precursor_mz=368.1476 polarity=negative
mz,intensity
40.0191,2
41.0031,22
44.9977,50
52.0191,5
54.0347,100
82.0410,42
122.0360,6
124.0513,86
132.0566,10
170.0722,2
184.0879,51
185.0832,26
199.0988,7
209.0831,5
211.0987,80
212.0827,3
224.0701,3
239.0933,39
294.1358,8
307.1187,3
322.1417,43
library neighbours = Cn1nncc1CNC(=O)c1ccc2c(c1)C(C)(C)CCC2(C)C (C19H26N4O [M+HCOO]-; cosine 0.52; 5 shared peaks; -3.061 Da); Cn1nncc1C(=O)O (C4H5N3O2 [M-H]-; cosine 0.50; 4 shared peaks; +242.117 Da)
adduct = [M+HCOO]-
neutral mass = 323.1495
candidate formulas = C16H17N7O (-0.2 ppm), C8H18F5N7O (+0.3 ppm), C14H26ClNO5 (-1.7 ppm), C13H26FN3OS2 (-2.3 ppm), C15H21F4NO2 (-4.5 ppm); 18 CHNOPSFCl formulas within 5 ppm
formula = C16H17N7O
precursor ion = C17H18N7O3-
fragments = 322.1417 C16H16N7O-, 239.0933 C13H11N4O-, 211.0987 C12H11N4-, 185.0832 C10H9N4-, 184.0879 C11H10N3-, 124.0513 C5H6N3O-, 82.0410 C3H4N3-, 54.0347 C3H4N-
smiles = Cc1cc(N2CC(O)(c3cnnn3C)C2)nc(-c2ccccn2)n1
instrument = Orbitrap ID-X, MSn scans merged into one pseudo-MS2
collision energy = merged NCE 15/20/40/60
